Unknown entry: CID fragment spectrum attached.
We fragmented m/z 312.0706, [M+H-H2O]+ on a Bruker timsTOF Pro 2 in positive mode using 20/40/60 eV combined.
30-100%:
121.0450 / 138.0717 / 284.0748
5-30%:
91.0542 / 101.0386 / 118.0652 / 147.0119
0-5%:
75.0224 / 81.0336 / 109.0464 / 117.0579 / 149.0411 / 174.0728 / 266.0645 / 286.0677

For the [M+H-H2O]+ case the neutral comes to 312.0706 + 17.0033 = 329.0739 Da.
Formula: C14H16FNO5S, +1.7 ppm, RDBE 7 (one of 73 candidates at 10 ppm).
Assign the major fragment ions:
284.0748 C13H15FNO3S+, loss of carbon monoxide (CO)
138.0717 C8H9FN+, loss of C6H6O4S
121.0450 C8H6F+, loss of C6H9NO4S
118.0652 C8H8N+, loss of C6H7FO4S
117.0579 C8H7N+, loss of C6H8FO4S
101.0386 C8H5+, loss of C6H10FNO4S
91.0542 C7H7+, loss of C7H8FNO4S; benzyl/tropylium
Formula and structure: C14H16FNO5S; O=C(O)C(CNC(=O)C1CCCS1(=O)=O)c1ccc(F)cc1
